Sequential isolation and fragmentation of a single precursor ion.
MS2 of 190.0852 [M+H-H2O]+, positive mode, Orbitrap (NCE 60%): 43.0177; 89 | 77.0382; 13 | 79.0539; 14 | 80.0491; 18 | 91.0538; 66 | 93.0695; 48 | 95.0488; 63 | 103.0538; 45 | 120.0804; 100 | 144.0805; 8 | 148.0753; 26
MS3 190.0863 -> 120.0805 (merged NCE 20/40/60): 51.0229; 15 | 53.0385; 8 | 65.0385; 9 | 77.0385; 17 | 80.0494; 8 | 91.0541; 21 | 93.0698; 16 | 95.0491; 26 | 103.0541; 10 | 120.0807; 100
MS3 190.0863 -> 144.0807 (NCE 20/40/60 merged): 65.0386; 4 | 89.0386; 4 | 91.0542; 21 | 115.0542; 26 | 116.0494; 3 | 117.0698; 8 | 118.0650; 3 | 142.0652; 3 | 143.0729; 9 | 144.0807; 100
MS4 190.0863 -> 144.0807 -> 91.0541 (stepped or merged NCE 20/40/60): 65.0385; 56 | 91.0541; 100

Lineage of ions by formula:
C11H12NO2+ -(C3H2O2)-> C8H10N+
C11H12NO2+ -(CH2O2)-> C10H10N+ -(C3H3N)-> C7H7+
What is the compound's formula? C11H13NO3. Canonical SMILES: c1c(C)cc(C)c(NC(C)=O)c1C(=O)O. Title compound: 2-acetamido-3,5-dimethylbenzoic acid.
